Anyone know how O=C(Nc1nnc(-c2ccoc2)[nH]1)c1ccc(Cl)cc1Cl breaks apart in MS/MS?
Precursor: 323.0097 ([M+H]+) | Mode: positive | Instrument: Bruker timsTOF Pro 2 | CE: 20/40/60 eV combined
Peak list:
data = {108.984: (10.5, "C6H2Cl+"), 144.961: (27.5, "C6H3Cl2+"), 172.957: (100.0, "C7H3Cl2O+"), 323.010: (2.7, "C13H9Cl2N4O2+")}
CCS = 170.4
